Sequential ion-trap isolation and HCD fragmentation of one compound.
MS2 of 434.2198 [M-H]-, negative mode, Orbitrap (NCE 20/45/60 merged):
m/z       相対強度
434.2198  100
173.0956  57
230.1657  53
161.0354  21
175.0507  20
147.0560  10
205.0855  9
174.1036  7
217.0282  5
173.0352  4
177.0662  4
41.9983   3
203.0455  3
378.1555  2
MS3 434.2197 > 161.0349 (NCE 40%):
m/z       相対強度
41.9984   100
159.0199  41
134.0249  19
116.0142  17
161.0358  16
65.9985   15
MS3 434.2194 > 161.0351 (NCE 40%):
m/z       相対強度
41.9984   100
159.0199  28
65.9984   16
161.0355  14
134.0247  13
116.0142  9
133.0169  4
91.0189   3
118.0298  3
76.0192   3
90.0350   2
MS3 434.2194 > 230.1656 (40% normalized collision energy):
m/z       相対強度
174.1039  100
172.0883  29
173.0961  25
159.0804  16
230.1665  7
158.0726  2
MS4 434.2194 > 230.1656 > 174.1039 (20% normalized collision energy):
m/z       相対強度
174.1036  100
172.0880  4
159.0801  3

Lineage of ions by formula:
C24H28N5O3- -(C16H23N3O)-> C8H5N2O2-
C24H28N5O3- -(C16H23N3O)-> C8H5N2O2-
C24H28N5O3- -(C10H8N2O3)-> C14H20N3- -(C4H8)-> C10H12N3-
{"formula": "C24H29N5O3", "smiles": "Cc1nn(C(C)(C)C)c2nc(C(C)C)cc(C(=O)Nc3ccc4c(c3)OCC(=O)N4C)c12"}
